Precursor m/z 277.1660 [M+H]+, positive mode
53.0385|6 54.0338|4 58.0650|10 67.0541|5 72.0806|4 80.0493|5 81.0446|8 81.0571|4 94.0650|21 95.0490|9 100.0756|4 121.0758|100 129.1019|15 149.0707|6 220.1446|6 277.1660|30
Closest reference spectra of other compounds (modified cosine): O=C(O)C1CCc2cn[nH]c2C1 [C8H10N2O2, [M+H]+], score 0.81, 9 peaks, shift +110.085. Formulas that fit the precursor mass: C14H20N4O2 (+0.4 ppm), C14H28OS2 (+2.0 ppm), C11H21FN4O3 (-3.8 ppm); 4 CHNOPSFCl formulas within 5 ppm. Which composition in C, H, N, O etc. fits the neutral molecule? C14H20N4O2. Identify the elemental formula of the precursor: C14H21N4O2+. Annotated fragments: 129.1019 C6H13N2O+, 121.0758 C7H9N2+, 94.0650 C6H8N+. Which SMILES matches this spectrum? CC1CN(C(=O)C2CCCc3[nH]ncc32)CC(=O)N1C. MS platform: Orbitrap ID-X, MSn scans merged into one pseudo-MS2. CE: NCE 20/30/40/60 merged.
